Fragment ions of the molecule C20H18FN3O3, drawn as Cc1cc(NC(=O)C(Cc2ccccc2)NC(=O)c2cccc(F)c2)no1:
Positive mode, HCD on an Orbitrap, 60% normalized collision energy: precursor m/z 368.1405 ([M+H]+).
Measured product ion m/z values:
# large (above 30% of base peak)
123.0236
# medium (5-30%)
99.0549 113.0393
